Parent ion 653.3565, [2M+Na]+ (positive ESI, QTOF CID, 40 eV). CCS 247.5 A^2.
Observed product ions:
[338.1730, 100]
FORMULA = C19H25NO3
PRECURSOR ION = C38H50N2NaO6+
FRAGMENTS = 338.1730 C19H25NNaO3+
